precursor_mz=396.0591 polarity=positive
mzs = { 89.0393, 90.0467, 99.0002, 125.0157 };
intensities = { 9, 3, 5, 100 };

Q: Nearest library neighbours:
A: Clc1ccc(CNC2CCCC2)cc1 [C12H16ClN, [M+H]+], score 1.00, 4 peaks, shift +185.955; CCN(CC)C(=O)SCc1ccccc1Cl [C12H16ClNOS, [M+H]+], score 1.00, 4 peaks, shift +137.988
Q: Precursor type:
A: [M+H]+
Q: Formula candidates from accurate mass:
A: C17H15ClFN3O3S (+2.9 ppm), C11H20ClFNO9P (-7.6 ppm), C12H24ClFNO4PS2 (-9.8 ppm); 195 CHNOPSFCl formulas within 10 ppm
Q: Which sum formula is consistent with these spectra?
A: C17H15ClFN3O3S
Q: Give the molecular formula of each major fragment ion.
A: 125.0157 C7H6Cl+
Q: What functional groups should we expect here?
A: methoxy, sulfonamide, benzene ring, pyrazole, aryl fluoride, aryl chloride
Q: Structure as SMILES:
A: C(c1ccc(Cl)cc1)n1nccc1NS(=O)(=O)c1ccc(F)c(OC)c1
Q: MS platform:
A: Bruker timsTOF Pro 2
Q: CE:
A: 60 eV
Q: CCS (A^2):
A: 189.4
